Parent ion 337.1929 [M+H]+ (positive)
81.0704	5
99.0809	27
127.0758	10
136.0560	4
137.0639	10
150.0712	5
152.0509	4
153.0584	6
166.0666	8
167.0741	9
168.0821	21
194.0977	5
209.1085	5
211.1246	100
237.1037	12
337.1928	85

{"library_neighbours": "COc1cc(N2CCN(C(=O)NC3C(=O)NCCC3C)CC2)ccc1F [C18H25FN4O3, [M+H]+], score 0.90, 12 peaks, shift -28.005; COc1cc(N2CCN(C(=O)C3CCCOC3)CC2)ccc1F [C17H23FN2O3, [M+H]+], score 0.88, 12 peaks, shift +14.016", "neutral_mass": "336.1849", "candidate_formulas": "C15H26F2N2O4 (-1.3 ppm), C18H25FN2O3 (+2.1 ppm), C21H24N2O2 (+5.5 ppm), C18H25F5 (-6.0 ppm); 33 CHNOPSFCl formulas within 10 ppm", "formula": "C18H25FN2O3", "fragments": "211.1246 C11H16FN2O+; 168.0821 C9H11FNO+; 99.0809 C6H11O+", "smiles": "C1COC(C)C(C(=O)N2CCN(c3ccc(F)c(OC)c3)CC2)C1", "instrument": "Bruker timsTOF Pro 2", "collision_energy": "20/40/60 eV combined", "ccs": "183.7"}
